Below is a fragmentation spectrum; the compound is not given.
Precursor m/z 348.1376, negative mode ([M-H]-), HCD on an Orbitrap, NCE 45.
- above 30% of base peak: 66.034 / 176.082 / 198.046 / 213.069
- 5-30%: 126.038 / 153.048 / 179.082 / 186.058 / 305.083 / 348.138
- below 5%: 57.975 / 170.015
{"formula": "C17H23N3O3S", "smiles": "COC(=O)c1nc(NC(=O)CCCn2cccc2)sc1CC(C)C"}
